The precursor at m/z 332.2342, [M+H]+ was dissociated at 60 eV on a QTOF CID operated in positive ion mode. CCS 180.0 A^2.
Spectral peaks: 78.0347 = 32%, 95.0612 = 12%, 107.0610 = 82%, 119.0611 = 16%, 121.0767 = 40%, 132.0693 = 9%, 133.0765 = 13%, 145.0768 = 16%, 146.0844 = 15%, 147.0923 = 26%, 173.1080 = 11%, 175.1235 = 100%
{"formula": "C19H29N3O2", "rdbe": "7", "smiles": "CCN(CC1CCN(c2ccccn2)CC1)C(=O)C1CCCOC1"}
